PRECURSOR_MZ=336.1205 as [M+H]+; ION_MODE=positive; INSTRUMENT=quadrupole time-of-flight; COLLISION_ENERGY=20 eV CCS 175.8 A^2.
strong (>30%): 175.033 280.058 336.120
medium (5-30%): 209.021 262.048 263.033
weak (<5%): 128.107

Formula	C16H21N3OS2
Fragments	280.058 C12H14N3OS2+; 263.033 C12H11N2OS2+; 175.033 C9H7N2S+
Neutral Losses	C4H8 (butene) to 280.058
Smiles	CC(C)(C)NC(=O)CCSCc1csc(-c2ccccn2)n1
